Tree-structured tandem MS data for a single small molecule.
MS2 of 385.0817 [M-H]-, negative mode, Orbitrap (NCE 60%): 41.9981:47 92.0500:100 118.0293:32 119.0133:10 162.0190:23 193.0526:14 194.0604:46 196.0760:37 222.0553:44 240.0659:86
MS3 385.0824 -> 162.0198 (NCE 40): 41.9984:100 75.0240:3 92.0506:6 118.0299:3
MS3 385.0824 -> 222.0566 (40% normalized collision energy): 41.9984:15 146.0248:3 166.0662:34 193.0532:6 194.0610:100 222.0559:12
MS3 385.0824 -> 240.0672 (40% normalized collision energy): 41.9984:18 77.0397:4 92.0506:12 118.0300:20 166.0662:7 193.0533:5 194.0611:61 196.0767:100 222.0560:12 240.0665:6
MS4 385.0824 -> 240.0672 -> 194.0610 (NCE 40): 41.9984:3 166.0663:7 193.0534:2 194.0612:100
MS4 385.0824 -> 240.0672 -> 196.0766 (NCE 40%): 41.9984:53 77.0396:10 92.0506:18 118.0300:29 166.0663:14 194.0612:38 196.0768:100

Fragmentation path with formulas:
C22H13N2O5- -(C14H9NO2)-> C8H4NO3-
C22H13N2O5- -(C8H5NO3)-> C14H8NO2-
C22H13N2O5- -(C8H3NO2)-> C14H10NO3- -(CH2O2)-> C13H8NO-
C22H13N2O5- -(C8H3NO2)-> C14H10NO3- -(CO2)-> C13H10NO-
Question: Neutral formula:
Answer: C22H14N2O5
Question: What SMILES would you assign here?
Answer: c1(N2C(=O)c3ccc(C(=O)Nc4cccc(C(=O)O)c4)cc3C2=O)ccccc1
Question: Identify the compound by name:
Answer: 3-{[(1,3-dioxo-2-phenyl-2,3-dihydro-1H-isoindol-5-yl)carbonyl]amino}benzoic acid
